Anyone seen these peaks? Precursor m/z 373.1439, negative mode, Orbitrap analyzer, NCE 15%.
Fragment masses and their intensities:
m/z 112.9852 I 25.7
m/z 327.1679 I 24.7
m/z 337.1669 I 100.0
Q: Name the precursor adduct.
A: [M+Cl]-
Q: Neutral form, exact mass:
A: 338.1743
Q: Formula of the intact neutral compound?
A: C19H22N4O2
Q: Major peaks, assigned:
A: 337.1669 C19H21N4O2-
Q: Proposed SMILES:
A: CCNC(=O)c1ccc(NC(=O)N2CCCC2c2cccnc2)cc1
